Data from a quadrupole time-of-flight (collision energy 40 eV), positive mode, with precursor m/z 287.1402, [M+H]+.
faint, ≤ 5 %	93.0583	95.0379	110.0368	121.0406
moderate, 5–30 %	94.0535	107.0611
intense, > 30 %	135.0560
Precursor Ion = C16H19N2O3+
Fragments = 135.0560 C7H7N2O+, 107.0611 C6H7N2+, 94.0535 C5H6N2+
Formula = C16H18N2O3
Rdbe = 9
Smiles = O(CCC)c1ccc(OCC(=O)Nc2cccnc2)cc1
